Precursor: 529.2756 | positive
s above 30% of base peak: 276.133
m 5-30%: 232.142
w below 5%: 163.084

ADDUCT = [2M+Na]+
NEUTRAL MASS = 253.1426
FORMULA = C12H19N3O3
PRECURSOR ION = C24H38N6NaO6+
SMILES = CCCc1nn(C2CCN(C(C)C)C2=O)c(=O)o1
INSTRUMENT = Bruker timsTOF Pro 2
COLLISION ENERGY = 40 eV
CCS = 233.6
